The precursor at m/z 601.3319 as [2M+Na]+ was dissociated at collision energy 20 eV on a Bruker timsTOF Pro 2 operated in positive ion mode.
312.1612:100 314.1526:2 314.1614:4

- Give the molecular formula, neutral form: C14H27NO3S
